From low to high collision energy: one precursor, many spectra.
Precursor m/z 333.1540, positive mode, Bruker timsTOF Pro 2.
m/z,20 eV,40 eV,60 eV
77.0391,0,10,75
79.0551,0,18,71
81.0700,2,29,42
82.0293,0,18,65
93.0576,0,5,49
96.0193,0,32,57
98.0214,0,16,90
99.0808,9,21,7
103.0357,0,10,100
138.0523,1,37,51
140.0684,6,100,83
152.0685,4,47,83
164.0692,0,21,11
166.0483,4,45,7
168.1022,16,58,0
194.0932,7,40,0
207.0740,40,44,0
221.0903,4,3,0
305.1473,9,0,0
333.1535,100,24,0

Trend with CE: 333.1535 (C14H20F3N4O2+) dominant early, 103.0357 (C5H5F2+) dominant late.
adduct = [M+H]+
formula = C14H19F3N4O2
smiles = CCC1(Cn2cc(C(=O)N3CCCC3C(F)(F)F)nn2)COC1
